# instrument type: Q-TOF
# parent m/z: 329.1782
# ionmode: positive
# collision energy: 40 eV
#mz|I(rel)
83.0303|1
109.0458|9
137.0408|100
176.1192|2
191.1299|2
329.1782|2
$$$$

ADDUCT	[M+H]+
FORMULA	C18H21FN4O
FRAGMENTS	137.0408 C8H6FO+, 109.0458 C7H6F+
SMILES	Cc1cccc(C(=O)N2CCCC(c3n[nH]c(C4CC4)n3)C2)c1F
